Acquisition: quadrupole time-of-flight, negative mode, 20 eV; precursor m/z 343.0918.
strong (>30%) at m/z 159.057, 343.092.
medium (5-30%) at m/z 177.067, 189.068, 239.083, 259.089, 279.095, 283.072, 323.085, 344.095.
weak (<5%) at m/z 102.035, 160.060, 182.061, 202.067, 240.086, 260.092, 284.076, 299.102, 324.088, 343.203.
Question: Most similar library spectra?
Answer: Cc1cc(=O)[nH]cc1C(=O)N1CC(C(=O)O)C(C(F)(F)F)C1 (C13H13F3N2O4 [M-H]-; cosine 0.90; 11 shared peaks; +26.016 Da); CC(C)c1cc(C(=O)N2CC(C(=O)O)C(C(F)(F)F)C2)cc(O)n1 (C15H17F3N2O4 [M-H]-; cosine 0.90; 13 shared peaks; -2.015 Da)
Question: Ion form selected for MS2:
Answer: [M-H]-
Question: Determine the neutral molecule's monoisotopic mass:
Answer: 344.0984
Question: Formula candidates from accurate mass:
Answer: C15H15F3N2O4 (+2.0 ppm), C15H18F2N2O3S (-4.5 ppm), C16H22FO3PS (-6.0 ppm), C13H23ClF2N2S2 (+9.2 ppm); 94 CHNOPSFCl formulas within 10 ppm
Question: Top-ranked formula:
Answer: C15H15F3N2O4
Question: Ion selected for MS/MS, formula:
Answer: C15H14F3N2O4-
Question: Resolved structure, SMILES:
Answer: CNC(=O)c1cccc(C(=O)N2CC(C(=O)O)C(C(F)(F)F)C2)c1
